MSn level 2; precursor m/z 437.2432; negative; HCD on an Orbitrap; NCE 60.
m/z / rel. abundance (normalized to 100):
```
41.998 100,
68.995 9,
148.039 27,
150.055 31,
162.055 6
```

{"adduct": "[M-H]-", "formula": "C26H34N2O4", "diagnostic_ions": "41.998 = cyanate", "smiles": "COc1ccc(C(=O)NCC2(C)CC(NC(=O)c3ccc(OC)cc3)CC(C)(C)C2)cc1"}
